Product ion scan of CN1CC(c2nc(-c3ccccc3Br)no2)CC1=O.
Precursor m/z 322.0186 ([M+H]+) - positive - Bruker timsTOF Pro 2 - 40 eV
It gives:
Abundant [above 30% of base peak] at m/z 98.0605 [C5H8NO+].
Less abundant [5-30%] at m/z 70.0658 [C4H8N+]	196.9710 [C7H6BrN2+].
Low abundance [below 5%] at m/z 118.0529 [C7H6N2+]	80.0499 [C5H6N+]	68.0498 [C4H6N+]	126.0551	172.0632 [C10H8N2O+].
